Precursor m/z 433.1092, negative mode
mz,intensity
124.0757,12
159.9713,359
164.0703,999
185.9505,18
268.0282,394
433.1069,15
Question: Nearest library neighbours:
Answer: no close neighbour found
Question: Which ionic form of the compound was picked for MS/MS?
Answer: [M-H]-
Question: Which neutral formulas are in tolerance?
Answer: C22H24Cl2N2O3 (+0.2 ppm), C16H25ClF2O9 (+2.2 ppm), C12H23F5N2O7S (+4.3 ppm); 133 CHNOPSFCl formulas within 5 ppm
Question: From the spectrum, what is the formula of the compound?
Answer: C22H24Cl2N2O3
Question: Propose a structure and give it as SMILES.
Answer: O=C(Nc1ccc(Cl)c(Cl)c1)C1CCC(N2C(=O)C3C4CCC(C4)C3C2=O)CC1
Question: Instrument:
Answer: Orbitrap ID-X
Question: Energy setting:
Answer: 60% (normalized)
